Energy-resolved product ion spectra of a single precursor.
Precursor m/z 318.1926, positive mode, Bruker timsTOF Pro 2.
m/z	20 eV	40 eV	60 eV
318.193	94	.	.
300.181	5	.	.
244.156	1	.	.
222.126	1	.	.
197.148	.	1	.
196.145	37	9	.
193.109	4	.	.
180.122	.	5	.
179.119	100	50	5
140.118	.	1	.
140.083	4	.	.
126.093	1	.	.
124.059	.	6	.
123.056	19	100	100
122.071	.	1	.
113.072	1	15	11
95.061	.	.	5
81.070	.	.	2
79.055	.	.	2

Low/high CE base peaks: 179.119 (C10H15N2O+) / 123.056 (C6H7N2O+).
Adduct: [M+H]+. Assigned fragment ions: 196.145 C10H18N3O+, 179.119 C10H15N2O+, 123.056 C6H7N2O+, 113.072 C5H9N2O+. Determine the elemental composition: C16H23N5O2. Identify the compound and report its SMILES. CCc1nnc(CC2CCC(NC(=O)c3n[nH]c(C)c3C)C2)o1.
